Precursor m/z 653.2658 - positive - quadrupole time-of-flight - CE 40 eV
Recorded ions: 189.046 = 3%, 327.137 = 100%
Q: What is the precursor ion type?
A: [2M+H]+
Q: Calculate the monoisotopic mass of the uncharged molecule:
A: 326.1291
Q: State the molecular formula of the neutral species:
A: C16H15FN6O
Q: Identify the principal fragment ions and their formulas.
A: 189.046 C10H6FN2O+
Q: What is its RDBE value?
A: 12
Q: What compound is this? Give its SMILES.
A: Cc1nnc2n1CCN(C(=O)c1ccc(-n3cccn3)c(F)c1)C2
